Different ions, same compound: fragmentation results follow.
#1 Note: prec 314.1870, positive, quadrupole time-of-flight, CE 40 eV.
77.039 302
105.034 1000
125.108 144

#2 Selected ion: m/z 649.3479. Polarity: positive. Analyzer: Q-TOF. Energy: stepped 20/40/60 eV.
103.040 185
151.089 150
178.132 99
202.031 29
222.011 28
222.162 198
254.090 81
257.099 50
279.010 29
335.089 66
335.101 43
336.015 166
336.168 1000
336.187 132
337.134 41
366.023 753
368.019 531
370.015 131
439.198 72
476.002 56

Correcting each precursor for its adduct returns 313.1797 from 314.1870 as [M+H]+, 313.1793 from 649.3479 as [2M+Na]+.
Give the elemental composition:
C18H23N3O2
Give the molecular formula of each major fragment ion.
from the [2M+Na]+ precursor, 336.168 C18H23N3NaO2+; 254.090 C12H13N3NaO2+; 178.132 C8H17N3Na+
Structure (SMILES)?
O=C(NCCCc1nc(C2CCCCC2)no1)c1ccccc1
Chemical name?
N-[3-(3-cyclohexyl-1,2,4-oxadiazol-5-yl)propyl]benzamide
